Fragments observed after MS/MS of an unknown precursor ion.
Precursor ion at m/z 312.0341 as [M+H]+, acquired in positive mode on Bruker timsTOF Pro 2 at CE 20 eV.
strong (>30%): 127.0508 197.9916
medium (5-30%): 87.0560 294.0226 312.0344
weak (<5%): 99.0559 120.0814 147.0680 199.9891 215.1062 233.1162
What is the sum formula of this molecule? C12H14BrN3O2
Key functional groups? amide; imide; aniline nitrogen; urea; benzene ring; aryl bromide
Putative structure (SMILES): Cc1cc(NCC(=O)N2CCNC2=O)ccc1Br
